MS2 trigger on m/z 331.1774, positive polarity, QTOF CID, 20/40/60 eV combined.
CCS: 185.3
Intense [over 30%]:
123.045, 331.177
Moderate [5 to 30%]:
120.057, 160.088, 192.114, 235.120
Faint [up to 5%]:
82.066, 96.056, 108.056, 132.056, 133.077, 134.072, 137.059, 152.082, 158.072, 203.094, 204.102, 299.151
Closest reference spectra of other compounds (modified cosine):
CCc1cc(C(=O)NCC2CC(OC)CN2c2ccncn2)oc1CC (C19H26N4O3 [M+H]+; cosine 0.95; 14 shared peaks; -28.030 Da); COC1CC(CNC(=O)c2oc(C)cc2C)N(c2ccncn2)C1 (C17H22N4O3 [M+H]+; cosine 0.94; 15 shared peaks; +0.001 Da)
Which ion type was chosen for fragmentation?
[M+H]+
Possible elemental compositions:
C17H22N4O3 (+2.8 ppm), C17H30O2S2 (+4.2 ppm), C9H26N6O5S (+4.8 ppm), C16H26O7 (+6.9 ppm); 37 CHNOPSFCl formulas within 10 ppm
Which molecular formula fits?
C17H22N4O3
Functional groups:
amide; methoxy; pyrrolidine; furan; pyrimidine
What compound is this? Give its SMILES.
COC1CC(CNC(=O)c2cc(C)c(C)o2)N(c2ccncn2)C1
